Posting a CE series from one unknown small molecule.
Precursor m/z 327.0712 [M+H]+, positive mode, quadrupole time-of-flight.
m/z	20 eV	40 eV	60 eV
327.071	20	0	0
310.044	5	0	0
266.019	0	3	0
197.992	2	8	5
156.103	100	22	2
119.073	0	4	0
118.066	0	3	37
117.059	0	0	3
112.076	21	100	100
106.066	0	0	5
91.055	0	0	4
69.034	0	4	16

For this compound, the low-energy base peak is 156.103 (C8H14NO2+) and the high-energy base peak is 112.076 (C6H10NO+).
Fragments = 156.103 C8H14NO2+; 118.066 C8H8N+; 112.076 C6H10NO+; 69.034 C4H5O+
Formula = C14H19BrN2O2
Smiles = CC1OCCC1C(=O)NCCNc1cccc(Br)c1
